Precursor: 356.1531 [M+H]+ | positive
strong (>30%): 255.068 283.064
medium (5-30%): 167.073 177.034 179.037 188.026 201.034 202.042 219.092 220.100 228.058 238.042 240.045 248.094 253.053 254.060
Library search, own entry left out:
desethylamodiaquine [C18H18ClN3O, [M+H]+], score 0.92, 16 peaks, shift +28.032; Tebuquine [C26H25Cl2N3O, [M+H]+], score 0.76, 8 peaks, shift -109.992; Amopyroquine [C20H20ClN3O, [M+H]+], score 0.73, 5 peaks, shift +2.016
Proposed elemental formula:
C20H22ClN3O
Write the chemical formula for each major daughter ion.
283.064 C16H12ClN2O+, 255.068 C15H12ClN2+, 238.042 C15H9ClN+, 220.100 C15H12N2+, 219.092 C15H11N2+
Class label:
Aminoquinolines and derivatives
SMILES:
CCN(CC)Cc1cc(Nc2ccnc3cc(Cl)ccc23)ccc1O
Compound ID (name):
amodiaquine
Instrument:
Orbitrap ID-X
Collision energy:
NCE 60%
